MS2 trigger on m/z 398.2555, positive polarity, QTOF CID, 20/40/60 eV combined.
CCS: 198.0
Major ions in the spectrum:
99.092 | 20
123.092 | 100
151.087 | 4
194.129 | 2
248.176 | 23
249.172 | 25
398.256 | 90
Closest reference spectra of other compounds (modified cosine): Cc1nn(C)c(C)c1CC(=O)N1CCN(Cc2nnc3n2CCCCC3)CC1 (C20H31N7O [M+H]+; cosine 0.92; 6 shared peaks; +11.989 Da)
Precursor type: [M+H]+
Uncharged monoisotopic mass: 397.2478
Neutral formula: C22H31N5O2
Which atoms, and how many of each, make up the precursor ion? C22H32N5O2+
Assigned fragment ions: 249.172 C13H21N4O+, 248.176 C14H22N3O+, 151.087 C8H11N2O+, 123.092 C7H11N2+, 99.092 C5H11N2+
Groups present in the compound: amide; tertiary amine; benzene ring; piperazine; pyrazole
Tentative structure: Cc1cccc(NC(=O)CN2CCN(C(=O)Cc3c(C)nn(C)c3C)CC2)c1C
Known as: N-(2,3-dimethylphenyl)-2-{4-[2-(1,3,5-trimethyl-1H-pyrazol-4-yl)acetyl]piperazin-1-yl}acetamide
